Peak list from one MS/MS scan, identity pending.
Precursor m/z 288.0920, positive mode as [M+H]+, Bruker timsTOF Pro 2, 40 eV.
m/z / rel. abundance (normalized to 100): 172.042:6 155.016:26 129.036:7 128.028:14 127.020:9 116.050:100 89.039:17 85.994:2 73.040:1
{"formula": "C13H13N5OS", "smiles": "Cc1nnc(SCc2ccc(C#N)cc2)n1CC(N)=O"}
